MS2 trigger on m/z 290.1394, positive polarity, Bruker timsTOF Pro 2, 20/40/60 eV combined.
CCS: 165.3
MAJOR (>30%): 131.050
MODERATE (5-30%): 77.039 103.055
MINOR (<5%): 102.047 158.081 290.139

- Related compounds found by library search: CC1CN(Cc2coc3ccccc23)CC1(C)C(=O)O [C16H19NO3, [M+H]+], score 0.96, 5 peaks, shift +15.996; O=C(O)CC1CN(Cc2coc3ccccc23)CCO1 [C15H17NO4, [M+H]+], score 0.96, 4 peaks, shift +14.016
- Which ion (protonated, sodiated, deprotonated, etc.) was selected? [M+H]+
- Give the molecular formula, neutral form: C16H19NO4
- Which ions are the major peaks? 131.050 C9H7O+; 103.055 C8H7+; 77.039 C6H5+
- Compound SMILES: COC(=O)C1C(O)CCCN1Cc1coc2ccccc12
